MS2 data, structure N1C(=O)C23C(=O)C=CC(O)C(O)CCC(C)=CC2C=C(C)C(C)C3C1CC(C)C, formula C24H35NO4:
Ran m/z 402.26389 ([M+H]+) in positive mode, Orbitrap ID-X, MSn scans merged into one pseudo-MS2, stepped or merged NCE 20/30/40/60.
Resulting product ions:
Major: 384.25407, 402.26456, 166.08636
Moderate: 96.04429, 366.24289, 138.09129, 165.07002, 206.11770
